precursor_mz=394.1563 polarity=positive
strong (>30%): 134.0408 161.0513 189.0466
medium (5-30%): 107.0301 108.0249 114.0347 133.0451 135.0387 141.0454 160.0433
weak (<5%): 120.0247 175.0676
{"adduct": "[M+H]+", "neutral_mass": "393.1489", "candidate_formulas": "C22H20FN3O3 (+0.4 ppm), C18H19N9S (+1.6 ppm), C12H27NO13 (+2.0 ppm), C16H25ClFN3O5 (+6.0 ppm), C14H21F2N5O6 (+7.7 ppm); 121 CHNOPSFCl formulas within 10 ppm", "formula": "C22H20FN3O3", "groups": "carboxylic acid, amide, benzene ring, piperidine, pyrazole, aryl fluoride", "smiles": "c1(F)cc(C(=O)N2CCC(C(=O)O)(c3ccccc3)CC2)ccc1-n1cccn1", "instrument": "Bruker timsTOF Pro 2", "collision_energy": "60 eV", "ccs": "197.6"}
